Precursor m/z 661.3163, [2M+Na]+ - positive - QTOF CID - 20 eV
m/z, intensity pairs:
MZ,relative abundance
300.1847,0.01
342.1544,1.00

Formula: C15H21N5O3
Precursor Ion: C30H42N10NaO6+
Fragments: 342.1544 C15H21N5NaO3+
